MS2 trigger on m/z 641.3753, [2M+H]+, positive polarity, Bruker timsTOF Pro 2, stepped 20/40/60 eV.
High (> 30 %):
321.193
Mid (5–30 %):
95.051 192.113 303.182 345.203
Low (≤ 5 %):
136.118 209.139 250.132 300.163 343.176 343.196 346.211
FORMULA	C16H24N4O3
PRECURSOR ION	C32H49N8O6+
SMILES	Cn1nc(C2CC(O)C(CNC(=O)C=C3CCC3)C2)n(C)c1=O
